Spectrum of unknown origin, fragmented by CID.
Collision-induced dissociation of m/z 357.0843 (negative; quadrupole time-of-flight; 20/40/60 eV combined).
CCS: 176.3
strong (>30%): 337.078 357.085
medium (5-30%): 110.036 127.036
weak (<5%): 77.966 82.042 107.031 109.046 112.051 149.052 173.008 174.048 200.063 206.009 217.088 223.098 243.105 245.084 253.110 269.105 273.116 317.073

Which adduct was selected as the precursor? [M-H]-
Which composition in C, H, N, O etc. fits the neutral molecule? C14H16F2N4O3S
Please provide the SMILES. Cc1n[nH]c(C2OCCC2NS(=O)(=O)c2ccc(C)c(F)c2F)n1
Structure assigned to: 2,3-difluoro-4-methyl-N-[(2R,3S)-2-(3-methyl-1H-1,2,4-triazol-5-yl)oxolan-3-yl]benzene-1-sulfonamide
